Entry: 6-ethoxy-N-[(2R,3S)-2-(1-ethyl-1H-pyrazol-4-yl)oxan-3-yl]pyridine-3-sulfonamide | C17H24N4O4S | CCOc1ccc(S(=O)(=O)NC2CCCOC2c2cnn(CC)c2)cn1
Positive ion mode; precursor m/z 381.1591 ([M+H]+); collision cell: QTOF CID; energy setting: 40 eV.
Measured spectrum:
|No.|mass|relative abundance [%]|annotation|
|-----|-----|-----|-----|
|1|70.0654|18|C4H8N+|
|2|77.0390|26||
|3|79.0548|8||
|4|94.0293|8|C5H4NO+|
|5|97.0767|20|C5H9N2+|
|6|98.0607|100|C5H8NO+|
|7|107.0373|15||
|8|109.0767|37|C6H9N2+|
|9|122.0608|34|C7H8NO+|
|10|123.0924|11|C7H11N2+|
|11|135.0924|6|C8H11N2+|
|12|141.9965|56|C5H4NO2S+|
|13|150.1034|23|C8H12N3+|
|14|151.0872|18|C8H11N2O+|
|15|151.1110|44||
|16|170.0277|33|C7H8NO2S+|
|17|175.0174|7|C5H7N2O3S+|
|18|179.1186|81|C10H15N2O+|
|19|186.0229|26|C7H8NO3S+|
|20|195.1373|13||
Ion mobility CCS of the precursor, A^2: 191.6
